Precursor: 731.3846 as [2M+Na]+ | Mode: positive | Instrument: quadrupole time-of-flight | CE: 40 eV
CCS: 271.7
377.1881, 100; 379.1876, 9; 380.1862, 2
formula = C18H30N2O3S
precursor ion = C36H60N4NaO6S2+
